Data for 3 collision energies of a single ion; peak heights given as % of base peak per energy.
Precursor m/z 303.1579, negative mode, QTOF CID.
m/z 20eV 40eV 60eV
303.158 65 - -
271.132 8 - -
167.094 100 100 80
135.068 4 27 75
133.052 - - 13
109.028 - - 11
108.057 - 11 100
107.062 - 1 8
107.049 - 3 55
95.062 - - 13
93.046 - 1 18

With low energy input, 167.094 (C7H11N4O-) is the prominent product ion; with high energy input, 108.057 (C5H6N3-) is.
ADDUCT: [M-H]-
FORMULA: C14H20N6O2
SMILES: COC1CN(C(=O)Cn2nc(C)cc2C)CC1c1c[nH]nn1
